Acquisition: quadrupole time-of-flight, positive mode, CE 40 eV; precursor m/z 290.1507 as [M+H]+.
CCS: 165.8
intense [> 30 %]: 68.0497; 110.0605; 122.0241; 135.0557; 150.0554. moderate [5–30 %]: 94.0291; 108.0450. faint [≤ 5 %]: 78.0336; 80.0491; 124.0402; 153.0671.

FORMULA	C15H19N3O3
SMILES	CCOc1ncccc1C(=O)N(C)Cc1c(C)noc1C
NAME	N-[(3,5-dimethyl-1,2-oxazol-4-yl)methyl]-2-ethoxy-N-methylpyridine-3-carboxamide
